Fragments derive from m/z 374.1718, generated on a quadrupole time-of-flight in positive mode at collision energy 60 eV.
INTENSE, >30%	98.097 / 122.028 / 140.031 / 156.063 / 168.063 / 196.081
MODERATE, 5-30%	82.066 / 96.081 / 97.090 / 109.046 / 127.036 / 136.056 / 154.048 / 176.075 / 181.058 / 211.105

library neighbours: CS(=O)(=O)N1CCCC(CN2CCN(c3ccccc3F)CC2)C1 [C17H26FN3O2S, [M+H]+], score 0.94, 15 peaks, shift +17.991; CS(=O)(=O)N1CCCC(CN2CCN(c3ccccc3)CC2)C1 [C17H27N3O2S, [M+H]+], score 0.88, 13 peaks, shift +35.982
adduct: [M+H]+
formula: C17H25F2N3O2S
fragments: 168.063 C9H8F2N+, 156.063 C8H8F2N+, 140.031 C7H4F2N+, 122.028 C3H8NO2S+, 98.097 C6H12N+
rdbe: 6
smiles: CS(=O)(=O)N1CCCC(CN2CCN(c3cc(F)ccc3F)CC2)C1
